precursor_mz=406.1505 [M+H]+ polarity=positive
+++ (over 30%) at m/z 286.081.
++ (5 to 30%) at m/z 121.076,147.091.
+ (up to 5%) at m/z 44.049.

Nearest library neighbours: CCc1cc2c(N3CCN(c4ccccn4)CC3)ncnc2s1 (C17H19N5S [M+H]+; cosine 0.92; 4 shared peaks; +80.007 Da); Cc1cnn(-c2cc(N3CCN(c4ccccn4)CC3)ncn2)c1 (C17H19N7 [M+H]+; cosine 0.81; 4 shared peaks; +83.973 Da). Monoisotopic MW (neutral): 405.1423. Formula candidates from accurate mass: C17H24FNO9 (-0.7 ppm), C16H20ClN9O2 (+0.9 ppm), C16H19F4N5O3 (+2.0 ppm), C22H20FN5S (+2.2 ppm), C15H28N5O2PS2 (+2.5 ppm); 66 CHNOPSFCl formulas within 5 ppm. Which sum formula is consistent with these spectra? C22H20FN5S. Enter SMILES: Cc1sc2ncnc(N3CCN(c4ccccn4)CC3)c2c1-c1ccc(F)cc1. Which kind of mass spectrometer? Orbitrap ID-X. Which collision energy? NCE 45.
